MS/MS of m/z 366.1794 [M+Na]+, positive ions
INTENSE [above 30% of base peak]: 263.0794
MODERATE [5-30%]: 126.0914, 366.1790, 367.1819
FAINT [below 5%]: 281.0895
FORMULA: C19H25N3O3
FRAGMENTS: 263.0794 C14H12N2NaO2+
GROUPS: alcohol; urea; benzene ring; pyridine
SMILES: Cc1ccc(Cn2cccc(NC(=O)N(CCO)C(C)C)c2=O)cc1
INSTRUMENT: Bruker timsTOF Pro 2
COLLISION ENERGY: 20 eV
CCS: 258.4
